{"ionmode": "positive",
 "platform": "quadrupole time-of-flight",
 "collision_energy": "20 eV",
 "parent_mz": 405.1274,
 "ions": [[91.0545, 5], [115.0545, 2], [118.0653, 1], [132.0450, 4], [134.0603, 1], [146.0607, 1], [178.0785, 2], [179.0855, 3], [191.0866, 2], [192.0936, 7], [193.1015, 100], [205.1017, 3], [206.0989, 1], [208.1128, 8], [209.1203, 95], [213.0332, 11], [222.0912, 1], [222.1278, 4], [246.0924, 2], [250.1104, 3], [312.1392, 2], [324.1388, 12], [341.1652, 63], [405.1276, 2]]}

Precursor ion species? [M+H]+. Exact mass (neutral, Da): 404.1195. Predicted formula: C23H20N2O3S. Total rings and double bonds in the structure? 15. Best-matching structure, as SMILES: O=S(=O)(Cc1noc2ccccc12)N1CCc2ccccc2C1c1ccccc1.
